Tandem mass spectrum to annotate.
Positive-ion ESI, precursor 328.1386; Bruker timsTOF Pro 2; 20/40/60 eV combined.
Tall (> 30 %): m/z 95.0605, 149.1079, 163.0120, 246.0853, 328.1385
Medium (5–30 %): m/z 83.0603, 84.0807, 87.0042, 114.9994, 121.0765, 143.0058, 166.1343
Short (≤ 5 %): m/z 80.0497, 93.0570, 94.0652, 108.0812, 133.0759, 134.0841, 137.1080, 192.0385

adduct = [M+H]+
neutral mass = 327.1307
precursor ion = C14H17F3N5O+
fragments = 246.0853 C10H11F3N3O+, 166.1343 C9H16N3+, 163.0120 C5H2F3N2O+, 149.1079 C9H13N2+, 95.0605 C5H7N2+
diagnostic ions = 84.0807 = tetrahydropyridinium (piperidine type)
formula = C14H16F3N5O
rdbe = 8
groups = amide, piperidine, pyrazole, trifluoromethyl
smiles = c1(C2CCCCN2C(=O)c2cc(C(F)(F)F)n[nH]2)cnn(C)c1
